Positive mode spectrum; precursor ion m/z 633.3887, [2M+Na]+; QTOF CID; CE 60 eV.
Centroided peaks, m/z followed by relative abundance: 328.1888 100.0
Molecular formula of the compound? C18H27NO3. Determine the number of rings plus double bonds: 6.
